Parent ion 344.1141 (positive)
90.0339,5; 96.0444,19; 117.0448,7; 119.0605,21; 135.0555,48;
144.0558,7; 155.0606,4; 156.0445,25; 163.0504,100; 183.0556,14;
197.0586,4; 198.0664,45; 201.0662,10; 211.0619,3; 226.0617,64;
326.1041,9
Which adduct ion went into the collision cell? [M+H]+
Proposed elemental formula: C19H13N5O2
Precursor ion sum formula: C19H14N5O2+
Please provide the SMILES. O=C(Nc1ccc2nc(-c3ccco3)[nH]c2c1)c1cccn2ccnc12
Instrument: Orbitrap ID-X
Collision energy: NCE 60
